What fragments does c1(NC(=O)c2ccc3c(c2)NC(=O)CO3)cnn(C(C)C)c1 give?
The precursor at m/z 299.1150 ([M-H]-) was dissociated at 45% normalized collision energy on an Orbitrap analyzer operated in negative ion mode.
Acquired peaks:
large [over 30%]: 120.045 [C7H6NO-], 271.119 [C14H15N4O2-], 118.029 [C7H4NO-]
medium [5 to 30%]: 148.040 [C8H6NO2-], 136.051 [C6H6N3O-], 299.113 [C15H15N4O3-], 269.102
